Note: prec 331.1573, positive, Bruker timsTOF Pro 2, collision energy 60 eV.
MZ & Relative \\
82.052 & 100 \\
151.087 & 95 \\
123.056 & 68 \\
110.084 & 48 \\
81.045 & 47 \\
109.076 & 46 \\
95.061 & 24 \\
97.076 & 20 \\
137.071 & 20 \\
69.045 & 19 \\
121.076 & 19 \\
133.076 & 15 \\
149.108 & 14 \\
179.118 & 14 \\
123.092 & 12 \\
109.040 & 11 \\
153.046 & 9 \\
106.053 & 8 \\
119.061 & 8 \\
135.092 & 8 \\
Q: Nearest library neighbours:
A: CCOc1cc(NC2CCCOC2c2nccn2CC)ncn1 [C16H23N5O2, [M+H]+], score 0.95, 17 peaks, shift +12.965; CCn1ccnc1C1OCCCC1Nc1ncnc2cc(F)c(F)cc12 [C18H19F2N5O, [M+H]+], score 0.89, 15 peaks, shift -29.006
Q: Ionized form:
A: [M+H]+
Q: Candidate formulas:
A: C12H22F4N4S (-0.3 ppm), C11H27ClN4O3S (+2.4 ppm), C17H19FN4O2 (+2.5 ppm), C12H19F5N4O (+6.4 ppm), C13H25ClF2N2O3 (-6.5 ppm); 52 CHNOPSFCl formulas within 10 ppm
Q: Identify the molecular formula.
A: C17H19FN4O2
Q: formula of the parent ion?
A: C17H20FN4O2+
Q: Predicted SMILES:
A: CCn1ccnc1C1OCCCC1Nc1nc2cc(F)ccc2o1
